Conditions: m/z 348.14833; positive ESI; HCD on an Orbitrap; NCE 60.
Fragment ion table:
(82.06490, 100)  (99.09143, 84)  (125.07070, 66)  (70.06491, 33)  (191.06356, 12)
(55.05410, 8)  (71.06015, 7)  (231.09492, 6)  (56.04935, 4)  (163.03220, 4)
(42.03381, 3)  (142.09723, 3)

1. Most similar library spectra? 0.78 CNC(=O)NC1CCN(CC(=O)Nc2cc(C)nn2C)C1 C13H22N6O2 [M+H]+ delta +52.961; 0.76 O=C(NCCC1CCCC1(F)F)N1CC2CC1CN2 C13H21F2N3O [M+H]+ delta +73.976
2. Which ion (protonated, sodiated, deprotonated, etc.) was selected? [M+H]+
3. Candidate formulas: C16H21N5O2S (-1.6 ppm), C24H17N3 (-3.4 ppm), C13H22FN5O3S (-4.9 ppm); 31 CHNOPSFCl formulas within 5 ppm
4. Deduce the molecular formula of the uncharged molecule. C16H21N5O2S
5. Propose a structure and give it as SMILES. N#Cc1c(NC(=O)CN2CCC(NC(N)=O)C2)sc2c1CCCC2
6. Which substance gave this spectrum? 2-[3-(carbamoylamino)pyrrolidin-1-yl]-N-(3-cyano-4,5,6,7-tetrahydro-1-benzothiophen-2-yl)acetamide
